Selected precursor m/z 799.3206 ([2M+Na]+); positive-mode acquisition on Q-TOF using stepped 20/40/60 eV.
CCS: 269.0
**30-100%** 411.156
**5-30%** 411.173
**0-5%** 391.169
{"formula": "C20H25ClN4O2"}
